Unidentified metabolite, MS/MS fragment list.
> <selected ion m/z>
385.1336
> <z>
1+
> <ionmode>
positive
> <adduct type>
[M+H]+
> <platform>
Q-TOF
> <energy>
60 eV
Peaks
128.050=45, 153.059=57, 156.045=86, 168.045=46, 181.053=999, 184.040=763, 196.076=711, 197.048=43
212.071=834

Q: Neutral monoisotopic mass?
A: 384.1256
Q: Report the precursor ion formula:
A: C19H21N4O3S+
Q: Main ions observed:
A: 196.076 C13H10NO+, 168.045 C11H6NO+
Q: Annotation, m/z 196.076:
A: C13H10NO+
Q: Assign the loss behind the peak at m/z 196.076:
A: C6H11N3O2S
Q: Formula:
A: C19H20N4O3S
Q: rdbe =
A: 12
Q: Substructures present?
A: lactam; sulfonamide; benzene ring; imidazole
Q: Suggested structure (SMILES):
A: CCN1C(=O)c2cccc3c(S(=O)(=O)NCCCn4ccnc4)ccc1c23
